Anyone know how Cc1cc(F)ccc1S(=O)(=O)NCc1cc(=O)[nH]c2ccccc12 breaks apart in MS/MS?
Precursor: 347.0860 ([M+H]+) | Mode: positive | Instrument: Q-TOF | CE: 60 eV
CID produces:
**High (above 30% of base peak)** 128.050,155.061,173.071
**Mid (5-30%)** 83.030,91.055,101.039,109.045,117.058,118.065,127.042,130.066,145.053,145.076,146.060,154.053,172.064
**Low (below 5%)** 77.039,89.039,131.061
Collision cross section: 179.8
